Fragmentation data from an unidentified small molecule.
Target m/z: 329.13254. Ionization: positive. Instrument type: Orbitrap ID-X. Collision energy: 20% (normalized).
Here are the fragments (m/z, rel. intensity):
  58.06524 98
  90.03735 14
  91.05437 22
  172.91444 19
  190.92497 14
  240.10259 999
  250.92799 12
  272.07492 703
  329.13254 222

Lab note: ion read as [M+H]+, so M = 329.13254 - 1.0073 = 328.1253 Da.
For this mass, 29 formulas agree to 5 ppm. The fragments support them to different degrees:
C11H20N8S2 +0.1 ppm, 98%
C9H22FN6O2PS +1.8 ppm, 98%
C18H20N2O2S +2.2 ppm, 98%
C8H18F2N8O2S +3.4 ppm, 98%
C13H21ClN6S +4.8 ppm, 98%
Although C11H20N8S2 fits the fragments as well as C18H20N2O2S does, the formula is C18H20N2O2S (+2.2 ppm, RDBE 10).
Observed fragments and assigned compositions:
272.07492 C15H14NO2S+, loss of C3H7N
240.10259 C15H14NO2+, loss of C3H7NS
58.06524 C3H8N+, loss of C15H13NO2S
Pieces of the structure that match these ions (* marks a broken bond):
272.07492 *Sc1c2cc(OC)ccc2nc2ccc(OC)cc12
240.10259 *c1c2cc(OC)ccc2nc2ccc(OC)cc12
58.06524 *CCCN
Everything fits c1c(OC)ccc2nc3ccc(OC)cc3c(SCCCN)c12, a C18H20N2O2S molecule.
